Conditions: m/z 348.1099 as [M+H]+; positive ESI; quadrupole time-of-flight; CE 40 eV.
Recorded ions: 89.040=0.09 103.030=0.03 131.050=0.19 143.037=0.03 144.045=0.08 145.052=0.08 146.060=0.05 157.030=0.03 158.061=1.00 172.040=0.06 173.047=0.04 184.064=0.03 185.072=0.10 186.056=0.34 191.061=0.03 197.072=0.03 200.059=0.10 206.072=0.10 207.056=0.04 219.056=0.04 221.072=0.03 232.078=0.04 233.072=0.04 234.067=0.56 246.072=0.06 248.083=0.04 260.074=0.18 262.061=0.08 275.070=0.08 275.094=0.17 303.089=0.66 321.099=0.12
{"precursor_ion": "C18H14N5O3+", "fragments": "303.089 C17H11N4O2+; 275.094 C16H11N4O+; 158.061 C10H8NO+", "formula": "C18H13N5O3", "rdbe": "15", "smiles": "Cn1c(-c2nc(-c3ccc(C(N)=O)nc3)no2)cc2ccccc2c1=O"}
